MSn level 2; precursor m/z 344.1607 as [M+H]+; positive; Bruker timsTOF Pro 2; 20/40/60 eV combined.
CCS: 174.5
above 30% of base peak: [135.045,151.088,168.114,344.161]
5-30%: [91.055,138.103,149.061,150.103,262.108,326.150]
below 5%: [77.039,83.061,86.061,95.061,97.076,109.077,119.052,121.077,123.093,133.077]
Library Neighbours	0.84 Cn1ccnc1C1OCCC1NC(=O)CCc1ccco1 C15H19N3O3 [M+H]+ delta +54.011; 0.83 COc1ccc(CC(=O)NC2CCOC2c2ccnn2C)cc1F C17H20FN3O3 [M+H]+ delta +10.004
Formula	C18H21N3O4
Diagnostic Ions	91.055 = benzyl/tropylium
Smiles	O1COc2cccc(CCC(=O)NC3CCOC3c3ccnn3C)c21
